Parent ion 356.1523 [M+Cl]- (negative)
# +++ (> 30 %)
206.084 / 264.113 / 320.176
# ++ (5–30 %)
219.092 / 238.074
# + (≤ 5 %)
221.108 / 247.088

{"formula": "C20H23N3O", "fragments": "320.176 C20H22N3O-; 264.113 C16H14N3O-; 219.092 C15H11N2-; 206.084 C14H10N2-", "rdbe": "11", "smiles": "CC(C)(C)NC(=O)CCc1ccc2nc(-c3ccccc3)[nH]c2c1", "instrument": "Orbitrap ID-X", "collision_energy": "NCE 60"}
